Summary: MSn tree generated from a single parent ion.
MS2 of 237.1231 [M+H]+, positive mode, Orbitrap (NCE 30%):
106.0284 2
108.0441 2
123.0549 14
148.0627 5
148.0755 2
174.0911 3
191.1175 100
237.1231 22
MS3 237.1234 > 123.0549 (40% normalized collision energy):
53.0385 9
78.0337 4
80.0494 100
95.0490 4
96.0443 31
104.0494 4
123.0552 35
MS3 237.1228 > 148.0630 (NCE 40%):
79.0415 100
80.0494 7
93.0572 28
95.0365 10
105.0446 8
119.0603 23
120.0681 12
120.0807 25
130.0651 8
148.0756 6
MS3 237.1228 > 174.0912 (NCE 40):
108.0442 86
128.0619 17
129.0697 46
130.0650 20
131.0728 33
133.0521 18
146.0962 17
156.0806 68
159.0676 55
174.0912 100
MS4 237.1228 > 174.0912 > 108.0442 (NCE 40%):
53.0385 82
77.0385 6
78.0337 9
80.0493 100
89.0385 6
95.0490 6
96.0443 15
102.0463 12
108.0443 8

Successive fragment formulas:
C12H17N2O3+ -(C6H10O2)-> C6H7N2O+
C12H17N2O3+ -(C4H9O2)-> C8H8N2O+
C12H17N2O3+ -(CH5NO2)-> C11H12NO+ -(C5H6)-> C6H6NO+
{"formula": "C12H16N2O3", "smiles": "CC(C)C(C)(NC(=O)c1cccnc1)C(=O)O"}
